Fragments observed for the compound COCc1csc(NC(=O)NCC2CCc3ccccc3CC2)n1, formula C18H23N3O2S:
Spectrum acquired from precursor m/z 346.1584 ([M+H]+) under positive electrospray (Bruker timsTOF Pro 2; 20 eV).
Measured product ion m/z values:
- MID (5–30 %): 113.0175 [C4H5N2S+]; 145.0438 [C5H9N2OS+]; 346.1591 [C18H24N3O2S+]
- HIGH (> 30 %): 314.1331 [C17H20N3OS+]
